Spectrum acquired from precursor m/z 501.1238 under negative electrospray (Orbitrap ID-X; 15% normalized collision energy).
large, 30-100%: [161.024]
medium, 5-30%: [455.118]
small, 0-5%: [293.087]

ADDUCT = [M+HCOO]-
CANDIDATE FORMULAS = C10H21F5N10OS2 (-1.2 ppm), C20H24O12 (-2.6 ppm), C30H17FN2O2 (-4.0 ppm); 162 CHNOPSFCl formulas within 5 ppm
FORMULA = C20H24O12
FRAGMENTS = 455.118 C20H23O12-; 293.087 C11H17O9-; 161.024 C9H5O3-
CLASS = Coumarins and derivatives / Coumarin glycosides
NP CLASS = Shikimates and Phenylpropanoids; Coumarins
GROUPS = alcohol; glycoside; benzene ring
NAME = apiosylskimmin
SMILES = O=c1ccc2ccc(OC3OC(COC4OCC(O)(CO)C4O)C(O)C(O)C3O)cc2o1
